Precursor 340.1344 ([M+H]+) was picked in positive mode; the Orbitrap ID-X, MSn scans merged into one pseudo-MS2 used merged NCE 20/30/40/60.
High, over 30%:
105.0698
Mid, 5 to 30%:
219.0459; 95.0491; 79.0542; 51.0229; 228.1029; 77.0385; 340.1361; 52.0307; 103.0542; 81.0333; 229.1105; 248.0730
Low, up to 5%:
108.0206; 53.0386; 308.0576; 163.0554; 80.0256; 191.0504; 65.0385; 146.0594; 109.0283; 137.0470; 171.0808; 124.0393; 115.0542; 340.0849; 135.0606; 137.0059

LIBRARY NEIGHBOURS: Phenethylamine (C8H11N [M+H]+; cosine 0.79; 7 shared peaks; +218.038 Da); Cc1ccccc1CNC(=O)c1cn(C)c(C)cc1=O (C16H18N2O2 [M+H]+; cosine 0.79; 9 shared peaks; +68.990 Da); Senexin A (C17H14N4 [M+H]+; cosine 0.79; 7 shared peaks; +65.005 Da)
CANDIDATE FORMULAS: C20H18FNO3 (+0.2 ppm), C16H17N7S (+1.5 ppm), C12H22FN3O5S (+2.1 ppm), C15H21F4NOS (-2.6 ppm), C14H24Cl2FN3O (-2.7 ppm); 29 CHNOPSFCl formulas within 5 ppm
FORMULA: C20H18FNO3
FRAGMENTS: 219.0459 C12H8FO3+, 105.0698 C8H9+, 95.0491 C6H7O+, 79.0542 C6H7+, 51.0229 C4H3+
RDBE: 12
SMILES: Cc1ccc(CNC(=O)c2ccc(COc3ccc(F)cc3)o2)cc1
NAME: 5-[(4-fluorophenoxy)methyl]-N-(4-methylbenzyl)-2-furamide
